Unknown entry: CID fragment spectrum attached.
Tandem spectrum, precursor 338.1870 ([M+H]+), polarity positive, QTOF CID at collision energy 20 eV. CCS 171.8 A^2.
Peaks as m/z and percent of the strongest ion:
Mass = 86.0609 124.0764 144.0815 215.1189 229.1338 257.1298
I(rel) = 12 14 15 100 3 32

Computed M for [M+H]+: 338.1870 - 1.0073 = 337.1797
Candidates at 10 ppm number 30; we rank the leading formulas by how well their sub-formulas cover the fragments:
C20H23N3O2 +2.1 ppm, 91%
C10H21F2N9O2 +3.3 ppm, 85%
C12H27N5O4S +4.0 ppm, 85%
Top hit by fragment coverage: C20H23N3O2 [+2.1 ppm, RDBE 11]
Given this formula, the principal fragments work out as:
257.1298 C15H17N2O2+, loss of C5H7N
229.1338 C14H17N2O+, loss of C6H7NO
215.1189 C13H15N2O+, loss of C7H9NO
144.0815 C10H10N+, loss of C10H14N2O2
124.0764 C7H10NO+, loss of C13H14N2O
86.0609 C4H8NO+, loss of C16H16N2O
Annotation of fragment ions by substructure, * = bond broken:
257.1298 *C1COCCN1C(=O)Cc1c[nH]c2c(C)cccc12
215.1189 *CCN(*)C(=O)Cc1c[nH]c2c(C)cccc12
144.0815 *Cc1c[nH]c2c(C)cccc12
124.0764 *OCC(*)c1cccn1C
Taken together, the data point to 2-(7-methyl-1H-indol-3-yl)-1-[3-(1-methyl-1H-pyrrol-2-yl)morpholin-4-yl]ethan-1-one (C20H23N3O2; O=C(Cc1c[nH]c2c(C)cccc12)N1CCOCC1c1cccn1C).
